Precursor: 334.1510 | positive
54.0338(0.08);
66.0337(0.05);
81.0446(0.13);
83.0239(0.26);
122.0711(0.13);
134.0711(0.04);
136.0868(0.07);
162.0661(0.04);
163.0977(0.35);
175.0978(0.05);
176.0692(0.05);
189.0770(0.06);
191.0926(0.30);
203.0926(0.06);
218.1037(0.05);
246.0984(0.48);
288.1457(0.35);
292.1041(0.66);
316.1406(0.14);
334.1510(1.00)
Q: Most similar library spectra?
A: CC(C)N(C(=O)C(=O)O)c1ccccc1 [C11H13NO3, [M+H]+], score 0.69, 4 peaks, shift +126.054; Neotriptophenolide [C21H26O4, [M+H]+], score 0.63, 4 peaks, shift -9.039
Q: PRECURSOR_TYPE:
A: [M+H]+
Q: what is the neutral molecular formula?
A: C15H19N5O4
Q: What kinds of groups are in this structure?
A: carboxylic acid, imidazole, pyrimidine
Q: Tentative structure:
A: Cc1c(C)n2c3c(=O)n(CC(=O)O)c(=O)n(C)c3nc2n1C(C)C
Q: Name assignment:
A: 2-(8-isopropyl-1,6,7-trimethyl-2,4-dioxo-1,2,4,8-tetrahydro-3H-imidazo[2,1-f]purin-3-yl)acetic acid
Q: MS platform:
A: Orbitrap ID-X, MSn scans merged into one pseudo-MS2
Q: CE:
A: merged NCE 20/40/45/60
